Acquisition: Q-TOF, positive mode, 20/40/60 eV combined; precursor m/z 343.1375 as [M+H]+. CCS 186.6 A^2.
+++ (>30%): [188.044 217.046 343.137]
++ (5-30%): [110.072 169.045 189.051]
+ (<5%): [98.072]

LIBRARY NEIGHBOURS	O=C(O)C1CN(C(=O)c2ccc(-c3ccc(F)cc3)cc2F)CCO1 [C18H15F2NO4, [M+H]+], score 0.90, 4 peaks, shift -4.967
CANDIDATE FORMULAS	C13H14N10O2 (+0.3 ppm), C13H28ClN2O2PS (+1.3 ppm), C8H17F3N10S (-2.4 ppm), C18H16F2N4O (+2.9 ppm), C17H18N4O4 (-7.5 ppm); 66 CHNOPSFCl formulas within 10 ppm
FORMULA	C18H16F2N4O
GROUPS	amide, benzene ring, aryl fluoride
SMILES	Cc1nnc(CNC(=O)c2ccc(-c3ccc(F)cc3)cc2F)n1C
